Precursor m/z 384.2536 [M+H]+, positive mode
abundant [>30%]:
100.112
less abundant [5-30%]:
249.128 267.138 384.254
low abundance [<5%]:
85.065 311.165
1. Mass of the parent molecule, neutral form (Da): 383.2460
2. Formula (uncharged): C24H33NO3
3. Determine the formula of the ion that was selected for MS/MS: C24H34NO3+
4. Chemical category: Benzenoids > Naphthalenes
5. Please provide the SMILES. c1cc(CC(CC2CCCO2)C(=O)OCCN(CC)CC)c2ccccc2c1
6. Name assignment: nafronyl
7. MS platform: Orbitrap ID-X
8. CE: NCE 20
